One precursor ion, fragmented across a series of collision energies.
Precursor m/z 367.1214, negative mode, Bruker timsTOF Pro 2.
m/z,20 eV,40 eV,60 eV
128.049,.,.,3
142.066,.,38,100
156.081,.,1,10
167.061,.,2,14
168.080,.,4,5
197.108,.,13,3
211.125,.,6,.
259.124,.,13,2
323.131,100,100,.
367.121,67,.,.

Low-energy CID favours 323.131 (C20H20ClN2-), whereas high-energy CID favours 142.066 (C10H8N-).
What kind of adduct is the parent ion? [M-H]-. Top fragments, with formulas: 323.131 C20H20ClN2-; 259.124 C18H15N2-; 197.108 C13H13N2-; 142.066 C10H8N-. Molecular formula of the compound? C21H21ClN2O2. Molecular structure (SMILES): O=C(O)c1cccc(Cl)c1CN1CCC(c2c[nH]c3ccccc23)CC1.
